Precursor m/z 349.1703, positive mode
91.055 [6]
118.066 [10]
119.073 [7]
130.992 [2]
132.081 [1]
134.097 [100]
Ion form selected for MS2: [M+H]+
Deduce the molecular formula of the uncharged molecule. C17H24N4O2S
Identify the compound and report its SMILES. C1CN(S(=O)(=O)c2cnn(C(C)C)c2)CCN1c1ccccc1C
Which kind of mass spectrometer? Bruker timsTOF Pro 2
CE: 60 eV
Collision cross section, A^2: 183.7
